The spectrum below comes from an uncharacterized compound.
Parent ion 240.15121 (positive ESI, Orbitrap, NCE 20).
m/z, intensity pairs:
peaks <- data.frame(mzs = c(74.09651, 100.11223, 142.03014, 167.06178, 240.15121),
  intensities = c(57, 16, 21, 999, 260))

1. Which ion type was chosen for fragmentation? [M+H]+
2. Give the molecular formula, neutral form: C12H18FN3O
3. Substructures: amide; tertiary amine; pyridine; aryl fluoride
4. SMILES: CCN(CC)CCNC(=O)c1ccc(F)cn1
5. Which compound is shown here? Melanin probe-1
